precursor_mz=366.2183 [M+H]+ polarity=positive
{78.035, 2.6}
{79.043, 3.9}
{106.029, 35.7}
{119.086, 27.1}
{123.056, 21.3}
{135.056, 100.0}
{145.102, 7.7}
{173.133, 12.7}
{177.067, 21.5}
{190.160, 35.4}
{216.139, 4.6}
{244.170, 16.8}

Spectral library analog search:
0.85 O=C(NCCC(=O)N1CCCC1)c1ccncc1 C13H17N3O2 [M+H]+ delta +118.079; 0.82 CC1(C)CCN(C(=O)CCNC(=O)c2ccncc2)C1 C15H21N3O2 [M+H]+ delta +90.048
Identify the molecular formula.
C22H27N3O2
Key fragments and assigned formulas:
244.170 C16H22NO+; 190.160 C13H20N+; 177.067 C9H9N2O2+; 173.133 C13H17+; 135.056 C7H7N2O+; 123.056 C6H7N2O+; 119.086 C9H11+; 106.029 C6H4NO+
Candidate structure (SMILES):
CCc1ccc(C2CCCN(C(=O)CCNC(=O)c3ccncc3)C2)cc1
MS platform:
Bruker timsTOF Pro 2
CE:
40 eV
CCS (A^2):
208.2
